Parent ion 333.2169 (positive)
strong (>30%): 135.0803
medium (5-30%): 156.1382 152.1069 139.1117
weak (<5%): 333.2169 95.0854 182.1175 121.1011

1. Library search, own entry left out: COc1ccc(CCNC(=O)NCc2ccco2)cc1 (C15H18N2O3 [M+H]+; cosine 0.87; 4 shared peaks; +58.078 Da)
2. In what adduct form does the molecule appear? [M+H]+
3. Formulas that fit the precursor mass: C17H30F2N2S (-0.5 ppm), C19H28N2O3 (-1.1 ppm), C14H29ClN6O (+1.5 ppm), C19H31ClF2 (+4.2 ppm), C16H29FN2O4 (-4.6 ppm); 10 CHNOPSFCl formulas within 5 ppm
4. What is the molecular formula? C19H28N2O3
5. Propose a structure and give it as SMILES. C1COCCC12CCCC2NC(=O)NCc1ccc(C)c(OC)c1
6. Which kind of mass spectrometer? Orbitrap ID-X
7. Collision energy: NCE 20
